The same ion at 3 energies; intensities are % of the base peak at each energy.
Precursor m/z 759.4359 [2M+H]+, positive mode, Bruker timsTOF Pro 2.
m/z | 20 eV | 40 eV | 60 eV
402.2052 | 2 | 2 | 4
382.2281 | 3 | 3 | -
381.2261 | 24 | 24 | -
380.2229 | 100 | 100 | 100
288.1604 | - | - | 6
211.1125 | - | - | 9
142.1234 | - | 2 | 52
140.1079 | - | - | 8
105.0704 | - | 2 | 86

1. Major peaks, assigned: 380.2229 C24H30NO3+; 142.1234 C8H16NO+; 105.0704 C8H9+
2. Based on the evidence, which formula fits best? C24H29NO3
3. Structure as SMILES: Cc1cccc(COc2cccc(CC(=O)N3CCC4(CCCOC4)C3)c2)c1
